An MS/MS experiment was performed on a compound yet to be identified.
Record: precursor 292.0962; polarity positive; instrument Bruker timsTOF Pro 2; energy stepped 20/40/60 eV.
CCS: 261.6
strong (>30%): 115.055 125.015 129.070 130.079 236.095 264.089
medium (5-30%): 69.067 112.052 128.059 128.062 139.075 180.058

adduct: [M+H]+
formula: C13H14ClN5O
smiles: O=C(Cn1cnnn1)N1CC(Cc2ccccc2Cl)C1
